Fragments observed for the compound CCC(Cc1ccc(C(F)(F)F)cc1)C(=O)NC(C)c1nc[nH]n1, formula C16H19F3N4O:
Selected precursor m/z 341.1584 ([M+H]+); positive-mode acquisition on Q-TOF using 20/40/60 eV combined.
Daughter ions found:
strong (>30%): 96.0561 [C4H6N3+] 113.0828 [C4H9N4+] 159.0422 [C8H6F3+]
medium (5-30%): 109.0452 [C7H6F+] 201.0891 [C11H12F3+] 341.1590 [C16H20F3N4O+]
weak (<5%): 173.0577 [C9H8F3+] 181.0826 [C11H11F2+] 321.1523 [C16H19F2N4O+]
Ion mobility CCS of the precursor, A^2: 170.8
